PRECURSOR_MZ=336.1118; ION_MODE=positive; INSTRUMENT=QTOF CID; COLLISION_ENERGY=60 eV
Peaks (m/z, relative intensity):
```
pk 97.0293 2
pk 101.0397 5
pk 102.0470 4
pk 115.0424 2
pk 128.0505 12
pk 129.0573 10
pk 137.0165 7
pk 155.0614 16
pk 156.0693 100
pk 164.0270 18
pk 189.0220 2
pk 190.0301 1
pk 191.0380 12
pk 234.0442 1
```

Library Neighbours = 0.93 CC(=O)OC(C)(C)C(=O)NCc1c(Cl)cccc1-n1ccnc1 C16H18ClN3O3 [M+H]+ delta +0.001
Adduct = [M+H]+
Neutral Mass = 335.1037
Formula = C16H18ClN3O3
Precursor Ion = C16H19ClN3O3+
Fragments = 191.0380 C10H8ClN2+; 164.0270 C9H7ClN+; 128.0505 C9H6N+
Groups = amide; methoxy; benzene ring; imidazole; aryl chloride
Smiles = COC1(C(=O)NCc2c(Cl)cccc2-n2ccnc2)CCOC1
